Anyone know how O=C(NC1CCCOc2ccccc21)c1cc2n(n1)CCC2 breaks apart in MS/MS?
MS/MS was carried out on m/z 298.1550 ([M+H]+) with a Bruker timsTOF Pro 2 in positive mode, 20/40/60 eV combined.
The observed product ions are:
| m/z | rel. int. |
|---|---|
| 135.056 | 999 |
| 147.081 | 628 |
| 152.082 | 384 |
| 91.055 | 267 |
| 107.050 | 137 |
| 132.058 | 83 |
| 119.086 | 80 |
| 77.039 | 40 |
CCS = 253.2
